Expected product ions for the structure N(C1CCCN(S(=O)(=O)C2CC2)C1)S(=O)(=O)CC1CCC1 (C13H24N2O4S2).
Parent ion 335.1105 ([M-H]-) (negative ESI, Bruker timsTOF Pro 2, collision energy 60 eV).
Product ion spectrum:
61.9714=35 (NOS-)
63.9632=276 (O2S-)
64.9708=132 (HO2S-)
78.9740=999 (HNO2S-)
79.9820=502 (H2NO2S-)
91.9818=153 (CH2NO2S-)
97.0778=30 (C5H9N2-)
105.0018=795 (C3H5O2S-)
120.0125=276 (C3H6NO2S-)
148.0434=664 (C5H10NO2S-)
163.0543=52 (C5H11N2O2S-)
231.1181=51 (C10H19N2O2S-)
Ion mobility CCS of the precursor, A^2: 174.2
